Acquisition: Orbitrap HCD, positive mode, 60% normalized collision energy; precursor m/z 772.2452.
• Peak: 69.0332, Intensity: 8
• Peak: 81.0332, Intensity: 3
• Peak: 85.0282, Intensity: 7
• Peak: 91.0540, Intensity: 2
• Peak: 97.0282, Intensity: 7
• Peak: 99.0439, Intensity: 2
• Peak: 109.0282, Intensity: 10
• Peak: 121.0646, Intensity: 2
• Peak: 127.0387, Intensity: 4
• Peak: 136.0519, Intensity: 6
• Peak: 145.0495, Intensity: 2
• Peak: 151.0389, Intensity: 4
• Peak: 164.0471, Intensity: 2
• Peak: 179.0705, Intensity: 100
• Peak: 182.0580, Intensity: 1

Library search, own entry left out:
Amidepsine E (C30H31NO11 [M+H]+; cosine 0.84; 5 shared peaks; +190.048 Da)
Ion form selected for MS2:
[M+H]+
Mass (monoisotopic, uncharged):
771.2374
What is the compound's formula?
C37H41NO17
Which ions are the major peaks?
179.0705 C10H11O3+, 109.0282 C6H5O2+, 69.0332 C4H5O+
Identify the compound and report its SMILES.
COc1cc(C)c(C(=O)Oc2cc(C)c(C(=O)Oc3cc(C)c(C(=O)NC(C)C(=O)O)c(O)c3)c(OC3OC(CO)C(O)C(O)C3OC(C)=O)c2)c(OC)c1
Identity:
Amidepsine H
